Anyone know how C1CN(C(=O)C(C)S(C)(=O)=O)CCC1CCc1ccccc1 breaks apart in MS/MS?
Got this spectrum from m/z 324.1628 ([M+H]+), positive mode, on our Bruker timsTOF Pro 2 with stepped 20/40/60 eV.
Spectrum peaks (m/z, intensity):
- big peaks: 324.1635 [C17H26NO3S+] 141.1154 [C8H15NO+] 126.0918 [C7H12NO+]
- mid-size peaks: 245.1782 [C16H23NO+] 190.1597 [C13H20N+] 188.1441 [C13H18N+] 174.1284 [C12H16N+] 140.1077 [C8H14NO+] 112.0761 [C6H10NO+] 98.0603 [C5H8NO+] 91.0544 [C7H7+] 85.0884 [C5H11N+] 84.0809 [C5H10N+] 70.0653 [C4H8N+]
- small peaks: 244.1704 [C16H22NO+] 216.1755 [C15H22N+] 117.0701 [C9H9+] 99.0680 [C5H9NO+] 98.0967 [C6H12N+] 86.0600 [C4H8NO+]
